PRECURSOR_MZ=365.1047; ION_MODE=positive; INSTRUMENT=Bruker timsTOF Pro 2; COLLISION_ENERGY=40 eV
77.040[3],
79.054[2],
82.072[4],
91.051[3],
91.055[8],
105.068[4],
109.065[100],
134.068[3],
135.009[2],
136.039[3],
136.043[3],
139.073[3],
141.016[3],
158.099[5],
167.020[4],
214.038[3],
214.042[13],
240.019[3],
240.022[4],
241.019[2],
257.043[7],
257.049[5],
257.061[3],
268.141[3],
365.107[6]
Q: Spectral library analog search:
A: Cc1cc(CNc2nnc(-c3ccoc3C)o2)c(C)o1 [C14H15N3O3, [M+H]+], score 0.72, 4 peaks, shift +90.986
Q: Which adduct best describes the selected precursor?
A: [M+Na]+
Q: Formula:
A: C17H18N4O2S
Q: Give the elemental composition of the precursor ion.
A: C17H18N4NaO2S+
Q: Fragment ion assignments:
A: 136.039 C7H6NO2+; 109.065 C7H9O+; 91.055 C7H7+
Q: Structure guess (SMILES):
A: Cc1ccc(C(C)NC(=O)NCc2nnc(-c3ccccc3)s2)o1
